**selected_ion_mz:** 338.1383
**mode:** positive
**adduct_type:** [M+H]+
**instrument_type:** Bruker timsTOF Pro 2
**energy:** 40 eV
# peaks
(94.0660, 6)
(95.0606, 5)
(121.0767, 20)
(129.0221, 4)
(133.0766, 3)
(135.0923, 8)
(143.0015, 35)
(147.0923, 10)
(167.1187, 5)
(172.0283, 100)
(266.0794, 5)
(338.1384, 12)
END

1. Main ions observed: 172.0283 C6H7ClN3O+; 147.0923 C9H11N2+; 143.0015 C5H4ClN2O+; 135.0923 C8H11N2+; 121.0767 C7H9N2+
2. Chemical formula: C15H20ClN5O2
3. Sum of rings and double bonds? 8
4. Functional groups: methoxy; aniline nitrogen; pyrrolidine; pyrazole; pyrimidine; aryl chloride
5. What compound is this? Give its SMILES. N1(c2nc(OC)ncc2Cl)CC(COC)C(c2cnn(C)c2)C1
